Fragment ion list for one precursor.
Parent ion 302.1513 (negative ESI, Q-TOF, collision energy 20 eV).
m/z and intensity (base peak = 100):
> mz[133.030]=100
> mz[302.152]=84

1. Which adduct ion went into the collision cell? [M-H]-
2. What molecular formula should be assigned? C16H21N3O3
3. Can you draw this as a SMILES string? c1(CC(=O)N2CCC(N3CCNC3=O)CC2)ccccc1O
